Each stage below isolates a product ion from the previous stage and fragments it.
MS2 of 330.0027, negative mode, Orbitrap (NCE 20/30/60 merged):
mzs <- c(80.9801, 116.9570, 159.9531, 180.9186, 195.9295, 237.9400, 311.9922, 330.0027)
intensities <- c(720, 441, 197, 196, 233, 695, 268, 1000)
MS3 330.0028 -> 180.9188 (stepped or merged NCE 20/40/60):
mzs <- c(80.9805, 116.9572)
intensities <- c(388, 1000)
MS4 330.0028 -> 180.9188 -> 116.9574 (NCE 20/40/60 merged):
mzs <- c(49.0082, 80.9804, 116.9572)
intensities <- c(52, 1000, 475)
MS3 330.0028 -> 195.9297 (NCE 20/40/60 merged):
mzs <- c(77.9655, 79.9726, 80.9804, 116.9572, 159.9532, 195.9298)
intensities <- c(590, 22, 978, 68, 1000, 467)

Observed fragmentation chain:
C13H13ClNO3S2- -(C9H11NO)-> C4H2ClO2S2- -(O2S)-> C4H2ClS-
C13H13ClNO3S2- -(C9H10O)-> C4H3ClNO2S2-
- Note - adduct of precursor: [M-H]-
- What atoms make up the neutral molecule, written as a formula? C13H14ClNO3S2
- Structure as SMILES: O=S(=O)(NCC(O)Cc1ccccc1)c1ccc(Cl)s1
